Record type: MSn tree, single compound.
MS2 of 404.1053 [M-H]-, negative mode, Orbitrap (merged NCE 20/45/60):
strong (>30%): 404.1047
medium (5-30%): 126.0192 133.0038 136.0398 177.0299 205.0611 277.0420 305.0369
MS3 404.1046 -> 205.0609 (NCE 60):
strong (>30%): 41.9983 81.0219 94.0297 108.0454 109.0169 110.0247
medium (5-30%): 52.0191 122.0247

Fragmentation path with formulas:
C19H16F2N3O5- -(C9H7F2NO2)-> C10H9N2O3-
formula	C19H17F2N3O5
name	Cabotegravir
smiles	O1CC(C)N2C(=O)c3c(O)c(=O)c(C(=O)NCc4ccc(F)cc4F)cn3CC12
